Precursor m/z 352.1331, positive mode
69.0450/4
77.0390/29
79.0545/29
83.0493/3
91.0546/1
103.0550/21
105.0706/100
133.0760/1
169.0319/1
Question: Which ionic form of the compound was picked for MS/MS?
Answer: [M+H]+
Question: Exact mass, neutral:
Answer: 351.1253
Question: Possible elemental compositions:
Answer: C16H21N3O4S (+1.6 ppm), C18H23Cl2N3 (-3.1 ppm), C8H17F4N7O4 (-5.7 ppm), C17H22NO5P (+6.4 ppm), C19H23ClFNS (+9.8 ppm); 75 CHNOPSFCl formulas within 10 ppm
Question: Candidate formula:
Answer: C16H21N3O4S
Question: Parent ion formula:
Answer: C16H22N3O4S+
Question: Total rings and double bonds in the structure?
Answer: 8
Question: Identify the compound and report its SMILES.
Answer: c1(C2OCCC2CNS(=O)(=O)c2ccc(C)c(C)c2)nc(C)no1
Question: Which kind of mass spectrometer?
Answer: Bruker timsTOF Pro 2
Question: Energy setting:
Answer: 60 eV
Question: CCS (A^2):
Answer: 177.8
